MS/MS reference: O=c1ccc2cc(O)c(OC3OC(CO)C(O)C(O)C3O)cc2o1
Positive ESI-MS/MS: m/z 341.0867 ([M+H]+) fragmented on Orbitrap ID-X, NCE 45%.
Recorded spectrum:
179.034 100 C9H7O4+
123.044 6
133.028 5 C8H5O2+
151.039 4 C8H7O3+
